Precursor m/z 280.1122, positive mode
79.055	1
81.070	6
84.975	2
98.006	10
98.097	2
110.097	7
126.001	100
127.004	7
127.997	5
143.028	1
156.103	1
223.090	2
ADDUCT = [M+H]+
NEUTRAL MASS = 279.1041
CANDIDATE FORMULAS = C13H17N3O2S (+2.8 ppm), C11H22NO3PS (-3.1 ppm), C10H16ClF2N5 (-4.7 ppm), C10H21N3O2S2 (-9.3 ppm); 24 CHNOPSFCl formulas within 10 ppm
FORMULA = C13H17N3O2S
FRAGMENTS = 126.001 C5H4NOS+, 110.097 C7H12N+, 98.006 C4H4NS+, 81.070 C6H9+
SMILES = Cc1nc(C(=O)N2CC(=O)NC3CCCCC32)cs1
NAME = 4-(2-methyl-1,3-thiazole-4-carbonyl)-decahydroquinoxalin-2-one
INSTRUMENT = Bruker timsTOF Pro 2
COLLISION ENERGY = 40 eV
CCS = 164.0
